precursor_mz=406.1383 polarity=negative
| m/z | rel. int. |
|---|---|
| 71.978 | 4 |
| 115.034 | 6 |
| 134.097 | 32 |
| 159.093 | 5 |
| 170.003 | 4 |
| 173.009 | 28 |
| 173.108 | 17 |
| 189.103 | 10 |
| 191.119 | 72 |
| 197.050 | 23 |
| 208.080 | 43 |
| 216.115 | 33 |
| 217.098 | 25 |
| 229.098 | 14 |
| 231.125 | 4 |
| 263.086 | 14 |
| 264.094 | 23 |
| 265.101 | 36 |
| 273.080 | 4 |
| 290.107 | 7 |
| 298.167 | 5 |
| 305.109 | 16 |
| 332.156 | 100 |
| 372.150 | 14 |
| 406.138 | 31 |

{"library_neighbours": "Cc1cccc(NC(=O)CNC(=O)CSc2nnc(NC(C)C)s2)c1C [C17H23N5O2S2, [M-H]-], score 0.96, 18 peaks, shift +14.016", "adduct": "[M-H]-", "candidate_formulas": "C26H21N3S (-0.1 ppm), C12H22ClF4N7O2 (-1.0 ppm), C18H25N5O2S2 (+1.5 ppm), C22H27Cl2NO2 (+9.1 ppm); 147 CHNOPSFCl formulas within 10 ppm", "formula": "C18H25N5O2S2", "smiles": "Cc1cc(C)c(NC(=O)CNC(=O)CSc2nnc(NC(C)C)s2)c(C)c1", "instrument": "Bruker timsTOF Pro 2", "collision_energy": "stepped 20/40/60 eV", "ccs": "193.7"}
